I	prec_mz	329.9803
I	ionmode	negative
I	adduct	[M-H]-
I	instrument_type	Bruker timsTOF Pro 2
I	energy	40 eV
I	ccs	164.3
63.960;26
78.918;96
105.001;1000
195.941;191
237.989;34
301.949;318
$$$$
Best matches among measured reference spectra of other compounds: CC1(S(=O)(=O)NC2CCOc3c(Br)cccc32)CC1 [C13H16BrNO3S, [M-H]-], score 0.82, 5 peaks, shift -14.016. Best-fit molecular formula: C12H14BrNO3S. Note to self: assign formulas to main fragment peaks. 301.949 C10H9BrNO3S-, 195.941 C7H3BrNO-, 105.001 C3H5O2S-, 78.918 Br-. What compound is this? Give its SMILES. O=S(=O)(NC1CCOc2c(Br)cccc21)C1CC1.
